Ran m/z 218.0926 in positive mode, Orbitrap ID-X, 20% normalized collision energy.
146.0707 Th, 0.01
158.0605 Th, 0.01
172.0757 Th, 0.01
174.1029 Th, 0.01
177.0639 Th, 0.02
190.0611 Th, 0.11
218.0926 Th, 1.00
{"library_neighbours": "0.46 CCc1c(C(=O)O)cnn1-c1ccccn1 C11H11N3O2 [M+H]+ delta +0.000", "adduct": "[M+H]+", "neutral_mass": "217.0851", "candidate_formulas": "C11H11N3O2 (+0.9 ppm), C6H14F3N3S (-3.4 ppm), C8H15ClF3N (+3.7 ppm), C6H12ClN7 (+4.8 ppm); 5 CHNOPSFCl formulas within 5 ppm", "formula": "C11H11N3O2", "neutral_losses": "C2H4 (ethylene) to 190.0611", "smiles": "CCn1cnnc1-c1ccc(C(=O)O)cc1", "name": "4-(4-ethyl-4H-1,2,4-triazol-3-yl)benzoic acid"}
